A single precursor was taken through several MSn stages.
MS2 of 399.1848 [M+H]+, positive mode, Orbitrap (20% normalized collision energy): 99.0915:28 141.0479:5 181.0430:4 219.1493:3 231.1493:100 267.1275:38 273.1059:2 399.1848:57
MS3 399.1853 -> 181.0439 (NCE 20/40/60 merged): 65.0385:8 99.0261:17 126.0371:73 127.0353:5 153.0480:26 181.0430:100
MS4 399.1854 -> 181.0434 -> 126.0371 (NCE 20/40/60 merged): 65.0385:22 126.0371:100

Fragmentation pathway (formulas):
C21H27N4O2S+ -(C13H18N2O)-> C8H9N2OS+ -(C2HNO)-> C6H8NS+
Predicted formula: C21H26N4O2S
Can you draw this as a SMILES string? Cc1ccc(CC(=O)N2CCN(CC(=O)Nc3nc4c(s3)CCC4)CC2)cc1
